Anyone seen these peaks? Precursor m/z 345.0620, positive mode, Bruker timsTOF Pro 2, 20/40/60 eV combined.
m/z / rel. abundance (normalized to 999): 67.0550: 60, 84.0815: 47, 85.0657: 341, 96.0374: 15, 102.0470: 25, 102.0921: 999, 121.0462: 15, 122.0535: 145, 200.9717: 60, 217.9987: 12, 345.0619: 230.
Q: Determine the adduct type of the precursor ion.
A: [M+H]+
Q: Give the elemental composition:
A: C14H18BrFN2O2
Q: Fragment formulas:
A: 200.9717 C8H7BrF+, 122.0535 C8H7F+, 102.0921 C5H12NO+, 85.0657 C5H9O+, 84.0815 C5H10N+, 67.0550 C5H7+
Q: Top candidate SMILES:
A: O=C(NCCc1cc(Br)ccc1F)NC1CCCOC1
